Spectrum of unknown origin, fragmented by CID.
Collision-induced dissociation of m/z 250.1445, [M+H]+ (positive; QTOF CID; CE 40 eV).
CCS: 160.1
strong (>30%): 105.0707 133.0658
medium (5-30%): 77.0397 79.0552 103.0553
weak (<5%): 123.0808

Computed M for [M+H]+: 250.1445 - 1.0073 = 249.1372
Mass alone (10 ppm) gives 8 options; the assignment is C14H19NO3, error +2.9 ppm, RDBE 6.
What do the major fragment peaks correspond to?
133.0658 C9H9O+, loss of C5H11NO2
105.0707 C8H9+, loss of C6H11NO3
103.0553 C8H7+, loss of C6H13NO3
77.0397 C6H5+, loss of C8H15NO3; phenyl
Putative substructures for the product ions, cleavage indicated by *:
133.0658 *C(=O)c1cc(C)cc(C)c1
105.0707 *c1cc(C)cc(C)c1
103.0553 *c1cc(C)cc(C)c1
Record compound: rac-N-{[(3R,4R)-4-hydroxyoxolan-3-yl]methyl}-3,5-dimethylbenzamide [C14H19NO3] Cc1cc(C)cc(C(=O)NCC2COCC2O)c1
